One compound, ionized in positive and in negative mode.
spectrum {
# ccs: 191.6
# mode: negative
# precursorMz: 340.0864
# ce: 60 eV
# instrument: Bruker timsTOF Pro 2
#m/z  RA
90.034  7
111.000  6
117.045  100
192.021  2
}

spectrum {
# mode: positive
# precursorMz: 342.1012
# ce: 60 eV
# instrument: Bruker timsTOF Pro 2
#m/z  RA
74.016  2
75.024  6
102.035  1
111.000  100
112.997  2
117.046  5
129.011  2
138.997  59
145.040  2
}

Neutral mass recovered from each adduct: 341.0937 from 340.0864 as [M-H]-; 341.0939 from 342.1012 as [M+H]+.
Composition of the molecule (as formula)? C18H16ClN3O2
Fragmentation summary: from the [M+H]+ precursor, 111.000 C6H4Cl+, 75.024 C6H3+
Identity: 4-[(4-chlorophenyl)formamido]-N-(3-cyanophenyl)butanamide
Report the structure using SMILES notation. N#Cc1cccc(NC(=O)CCCNC(=O)c2ccc(Cl)cc2)c1
